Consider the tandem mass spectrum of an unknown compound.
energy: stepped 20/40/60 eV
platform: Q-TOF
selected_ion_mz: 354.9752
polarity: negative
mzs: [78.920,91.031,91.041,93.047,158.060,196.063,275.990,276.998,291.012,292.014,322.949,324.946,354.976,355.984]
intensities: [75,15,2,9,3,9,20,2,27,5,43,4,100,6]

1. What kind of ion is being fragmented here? [M-H]-
2. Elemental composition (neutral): C13H13BrN2O3S
3. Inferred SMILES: COc1cc(C)c(Br)cc1S(=O)(=O)Nc1ccccn1
